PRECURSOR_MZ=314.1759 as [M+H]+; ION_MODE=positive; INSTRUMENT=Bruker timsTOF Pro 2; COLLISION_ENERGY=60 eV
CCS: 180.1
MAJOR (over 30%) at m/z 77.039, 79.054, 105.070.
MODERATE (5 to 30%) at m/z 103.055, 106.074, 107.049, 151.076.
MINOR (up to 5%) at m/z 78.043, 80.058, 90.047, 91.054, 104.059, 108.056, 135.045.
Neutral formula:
C19H23NO3
Write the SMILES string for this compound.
COc1ccc(CCC(=O)NCc2ccc(C)cc2)cc1OC
